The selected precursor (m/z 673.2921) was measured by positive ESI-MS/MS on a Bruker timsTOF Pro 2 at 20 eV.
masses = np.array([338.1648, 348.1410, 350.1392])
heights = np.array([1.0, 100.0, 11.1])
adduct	[2M+Na]+
neutral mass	325.1512
formula	C17H24FNO2S
